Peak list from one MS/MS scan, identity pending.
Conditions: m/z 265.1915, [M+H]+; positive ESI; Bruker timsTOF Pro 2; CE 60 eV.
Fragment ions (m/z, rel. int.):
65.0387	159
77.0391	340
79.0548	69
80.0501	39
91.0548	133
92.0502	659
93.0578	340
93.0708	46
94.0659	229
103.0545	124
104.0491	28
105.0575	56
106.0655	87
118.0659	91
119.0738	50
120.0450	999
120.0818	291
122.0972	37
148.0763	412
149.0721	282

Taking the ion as [M+H]+, the neutral mass is 265.1915 - 1.0073 = 264.1842 Da.
7 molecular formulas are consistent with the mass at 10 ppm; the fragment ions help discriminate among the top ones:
C15H24N2O2 +1.7 ppm, 100%
C10H25ClN6 +4.9 ppm, 38%
C8H21FN8O +7.5 ppm, 19%
C15H24N2O2 accounts for the largest share of fragment intensity and is selected (+1.7 ppm, RDBE 5).
So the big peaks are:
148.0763 C9H10NO+, loss of C6H15NO
120.0818 C8H10N+, loss of C7H15NO2
120.0450 C7H6NO+, loss of C8H19NO
118.0659 C8H8N+, loss of C7H17NO2
103.0545 C8H7+, loss of C7H18N2O2
94.0659 C6H8N+, loss of C9H17NO2
93.0578 C6H7N+, loss of C9H18NO2
92.0502 C6H6N+, loss of C9H19NO2
77.0391 C6H5+, loss of C9H20N2O2; phenyl
In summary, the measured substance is CCN(c1ccc(C(=O)NCC(C)O)cc1)C(C)C, of composition C15H24N2O2.
